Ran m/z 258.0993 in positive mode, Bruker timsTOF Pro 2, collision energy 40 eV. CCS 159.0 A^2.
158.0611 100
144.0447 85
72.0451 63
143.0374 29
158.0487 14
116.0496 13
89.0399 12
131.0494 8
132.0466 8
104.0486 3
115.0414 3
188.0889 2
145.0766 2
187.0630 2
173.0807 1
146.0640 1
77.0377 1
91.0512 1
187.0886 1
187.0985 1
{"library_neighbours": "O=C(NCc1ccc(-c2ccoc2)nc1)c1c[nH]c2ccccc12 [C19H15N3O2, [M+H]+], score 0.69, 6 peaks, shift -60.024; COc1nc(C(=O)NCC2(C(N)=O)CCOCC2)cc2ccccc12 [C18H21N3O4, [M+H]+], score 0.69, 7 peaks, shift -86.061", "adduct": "[M+H]+", "neutral_mass": "257.0913", "formula": "C12H11N5O2", "precursor_ion": "C12H12N5O2+", "groups": "amide, benzene ring, furan", "name": "2-[5-(1-benzofuran-2-yl)-2H-1,2,3,4-tetrazol-2-yl]-N-methylacetamide", "smiles": "C(C(=O)NC)n1nnc(-c2cc3ccccc3o2)n1"}
